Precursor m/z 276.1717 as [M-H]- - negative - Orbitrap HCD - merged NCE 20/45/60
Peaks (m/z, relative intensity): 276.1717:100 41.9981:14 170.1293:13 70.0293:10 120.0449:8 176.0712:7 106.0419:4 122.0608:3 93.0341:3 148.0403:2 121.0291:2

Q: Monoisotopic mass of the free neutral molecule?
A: 277.1790
Q: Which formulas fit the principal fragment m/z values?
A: 176.0712 C10H10NO2-; 170.1293 C8H16N3O-; 120.0449 C7H6NO-; 70.0293 C3H4NO-; 41.9981 CNO-
Q: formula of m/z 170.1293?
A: C8H16N3O-
Q: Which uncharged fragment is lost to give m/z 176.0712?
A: C5H12N2
Q: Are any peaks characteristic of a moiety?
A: 41.9981 = cyanate
Q: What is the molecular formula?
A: C15H23N3O2
Q: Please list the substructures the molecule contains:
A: amide, phenol, tertiary amine, benzene ring, piperazine
Q: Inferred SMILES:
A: CC(C(=O)NCc1cccc(O)c1)N1CCN(C)CC1
